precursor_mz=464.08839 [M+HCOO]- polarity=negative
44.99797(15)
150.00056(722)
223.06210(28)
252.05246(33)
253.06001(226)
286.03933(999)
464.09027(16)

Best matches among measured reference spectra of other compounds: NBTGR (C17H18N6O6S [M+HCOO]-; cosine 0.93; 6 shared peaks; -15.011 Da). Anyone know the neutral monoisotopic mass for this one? 419.0900. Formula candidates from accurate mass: C15H11F2N9O4 (0.0 ppm), C17H17N5O6S (+0.6 ppm), C12H20F2N3O9P (-0.8 ppm), C12H20F3N5O4S2 (-1.7 ppm), C9H22Cl2F3N7O2S (+4.1 ppm); 121 CHNOPSFCl formulas within 5 ppm. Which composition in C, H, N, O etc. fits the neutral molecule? C17H17N5O6S. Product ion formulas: 150.00056 C5H2N4S-. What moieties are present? alcohol; nitro; thioether; benzene ring; imidazole; pyrimidine. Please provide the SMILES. O=[N+]([O-])c1ccc(CSc2ncnc3c2ncn3C2OC(CO)C(O)C2O)cc1. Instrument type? Orbitrap ID-X. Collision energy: stepped or merged NCE 15/20/60.
